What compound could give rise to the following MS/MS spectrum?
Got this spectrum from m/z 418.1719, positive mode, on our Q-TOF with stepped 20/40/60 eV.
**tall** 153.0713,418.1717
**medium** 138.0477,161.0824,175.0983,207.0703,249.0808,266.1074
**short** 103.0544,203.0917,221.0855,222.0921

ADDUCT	[M+H]+
NEUTRAL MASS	417.1635
PRECURSOR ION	C20H25FN5O2S+
FRAGMENTS	266.1074 C11H16N5OS+; 207.0703 C9H11N4S+; 175.0983 C9H11N4+; 161.0824 C8H9N4+; 153.0713 C9H10FO+
FORMULA	C20H24FN5O2S
RDBE	11
GROUPS	amide, methoxy, thioether, benzene ring, pyrimidine, aryl fluoride
SMILES	COc1ccc(C(C)NC(=O)CCc2c(C)nc3nc(SC)nn3c2C)cc1F
